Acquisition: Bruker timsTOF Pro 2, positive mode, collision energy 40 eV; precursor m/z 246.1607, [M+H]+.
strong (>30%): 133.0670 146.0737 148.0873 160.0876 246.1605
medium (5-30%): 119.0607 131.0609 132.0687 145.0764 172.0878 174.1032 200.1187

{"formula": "C14H19N3O", "rdbe": "7", "smiles": "Cn1c(N2CCC(CO)CC2)nc2ccccc21"}
